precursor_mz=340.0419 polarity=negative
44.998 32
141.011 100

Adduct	[M+HCOO]-
Formula	C14H14ClNO2S
Groups	amide, benzene ring, thiophene, aryl chloride
Smiles	Cc1cc(Cl)ccc1OCCNC(=O)c1cccs1
Instrument	Orbitrap ID-X, MSn scans merged into one pseudo-MS2
Collision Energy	NCE 15/20/40/60 merged
